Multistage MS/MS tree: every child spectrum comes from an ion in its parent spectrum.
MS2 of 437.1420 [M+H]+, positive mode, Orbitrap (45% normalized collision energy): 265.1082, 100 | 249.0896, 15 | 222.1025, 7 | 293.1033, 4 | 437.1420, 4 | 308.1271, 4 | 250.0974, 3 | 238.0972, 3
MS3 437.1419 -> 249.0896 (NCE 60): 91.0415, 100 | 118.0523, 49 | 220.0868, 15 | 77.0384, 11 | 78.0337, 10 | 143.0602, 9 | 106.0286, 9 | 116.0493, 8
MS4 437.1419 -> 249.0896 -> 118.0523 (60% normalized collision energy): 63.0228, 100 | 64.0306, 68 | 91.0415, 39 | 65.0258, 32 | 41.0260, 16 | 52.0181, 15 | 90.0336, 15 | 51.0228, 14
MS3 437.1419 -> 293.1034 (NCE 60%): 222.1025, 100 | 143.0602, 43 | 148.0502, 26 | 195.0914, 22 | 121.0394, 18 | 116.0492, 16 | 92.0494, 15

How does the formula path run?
C23H19F2N4O3+ -(C8H8F2NO2)-> C15H11N3O+
C23H19F2N4O3+ -(C7H6F2O)-> C16H13N4O2+
Identify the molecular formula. C23H18F2N4O3
Can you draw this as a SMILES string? c1c(OCC(=O)N2CCc3c(nc4cc(-c5ccccc5)[nH]n4c3=O)C2)ccc(F)c1F
Which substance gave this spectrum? 6-[2-(3,4-difluorophenoxy)acetyl]-2-phenyl-5,6,7,8-tetrahydropyrazolo[1,5-a]pyrido[3,4-d]pyrimidin-9(1H)-one
